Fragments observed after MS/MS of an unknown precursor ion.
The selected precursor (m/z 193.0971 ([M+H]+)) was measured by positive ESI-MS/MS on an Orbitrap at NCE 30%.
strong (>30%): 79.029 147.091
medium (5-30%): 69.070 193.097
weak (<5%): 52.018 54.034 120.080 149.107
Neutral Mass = 192.0899
Fragments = 149.107 C9H13N2+, 147.091 C9H11N2+, 79.029 C4H3N2+, 69.070 C5H9+
Neutral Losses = CO2 (carbon dioxide) to 149.107, CH2O2 (formic acid (or H2O + CO)) to 147.091
Formula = C10H12N2O2
Groups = carboxylic acid; pyrimidine
Smiles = C1(c2nccc(C(=O)O)n2)CCCC1
